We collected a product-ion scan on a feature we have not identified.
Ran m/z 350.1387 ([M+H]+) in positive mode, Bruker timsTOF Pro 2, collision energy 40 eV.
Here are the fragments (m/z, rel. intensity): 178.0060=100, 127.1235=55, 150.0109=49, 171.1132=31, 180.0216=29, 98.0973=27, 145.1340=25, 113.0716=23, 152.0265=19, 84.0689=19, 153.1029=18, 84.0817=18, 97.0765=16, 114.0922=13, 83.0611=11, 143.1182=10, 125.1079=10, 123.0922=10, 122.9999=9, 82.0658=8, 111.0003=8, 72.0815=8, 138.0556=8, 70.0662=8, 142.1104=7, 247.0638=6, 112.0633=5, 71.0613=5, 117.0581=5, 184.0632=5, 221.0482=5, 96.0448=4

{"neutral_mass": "349.1306", "precursor_ion": "C16H21ClN5O2+", "fragments": "171.1132 C8H15N2O2+; 145.1340 C7H17N2O+; 127.1235 C7H15N2+; 113.0716 C5H9N2O+; 98.0973 C6H12N+", "formula": "C16H20ClN5O2", "rdbe": "9", "groups": "amide, alcohol, tertiary amine, benzene ring, piperazine, aryl chloride", "smiles": "c1(-n2nncc2C(=O)N2CCN(CC(C)O)CC2)ccccc1Cl"}
